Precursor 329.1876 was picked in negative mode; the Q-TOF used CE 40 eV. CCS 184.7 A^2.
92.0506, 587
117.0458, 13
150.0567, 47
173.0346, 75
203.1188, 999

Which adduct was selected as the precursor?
[M-H]-
Anyone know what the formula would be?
C19H26N2O3
Which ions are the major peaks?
203.1188 C12H15N2O-; 173.0346 C9H5N2O2-; 150.0567 C8H8NO2-; 92.0506 C6H6N-
Proposed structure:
O=C(COC1CCCC1)Nc1ccccc1C(=O)NC1CCCC1
